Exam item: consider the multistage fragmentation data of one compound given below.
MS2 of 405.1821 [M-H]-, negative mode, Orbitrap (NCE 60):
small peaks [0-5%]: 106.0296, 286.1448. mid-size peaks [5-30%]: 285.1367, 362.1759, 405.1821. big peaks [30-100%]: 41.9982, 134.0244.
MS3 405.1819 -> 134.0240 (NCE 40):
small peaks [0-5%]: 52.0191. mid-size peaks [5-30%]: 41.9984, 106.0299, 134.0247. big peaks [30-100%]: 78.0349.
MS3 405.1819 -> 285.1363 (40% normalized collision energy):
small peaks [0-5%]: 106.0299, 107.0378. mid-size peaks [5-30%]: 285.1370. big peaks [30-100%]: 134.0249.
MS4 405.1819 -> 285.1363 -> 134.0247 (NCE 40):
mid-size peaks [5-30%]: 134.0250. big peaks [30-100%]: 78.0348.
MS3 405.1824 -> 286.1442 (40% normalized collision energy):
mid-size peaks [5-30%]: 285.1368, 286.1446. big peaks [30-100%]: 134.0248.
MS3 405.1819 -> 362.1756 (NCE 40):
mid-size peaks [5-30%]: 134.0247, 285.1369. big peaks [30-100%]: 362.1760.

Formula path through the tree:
C24H25N2O4- -(C17H21NO2)-> C7H4NO2-
C24H25N2O4- -(C7H6NO)-> C17H19NO3- -(C10H15O)-> C7H4NO2-
C24H25N2O4- -(C7H5NO)-> C17H20NO3-
C24H25N2O4- -(CHNO)-> C23H24NO3-
1. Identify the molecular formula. C24H26N2O4
2. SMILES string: NC(=O)c1cccc(Oc2ccc(NC(=O)C34CC5CC(CC(O)(C5)C3)C4)cc2)c1
